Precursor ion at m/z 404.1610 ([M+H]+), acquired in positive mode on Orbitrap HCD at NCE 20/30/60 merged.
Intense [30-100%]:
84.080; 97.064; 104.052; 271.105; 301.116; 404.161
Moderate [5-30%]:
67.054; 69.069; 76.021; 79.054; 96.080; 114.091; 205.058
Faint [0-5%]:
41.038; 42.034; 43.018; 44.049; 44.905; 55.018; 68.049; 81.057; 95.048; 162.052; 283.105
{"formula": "C18H24F3N3O2S", "precursor_ion": "C18H25F3N3O2S+", "fragments": "301.116 C14H16F3N2O2+, 271.105 C13H14F3N2O+, 104.052 C4H10NS+, 97.064 C6H9O+, 84.080 C5H10N+", "smiles": "O=C(NCC1(N2CCSCC2)CCOCC1)Nc1cccc(C(F)(F)F)c1"}
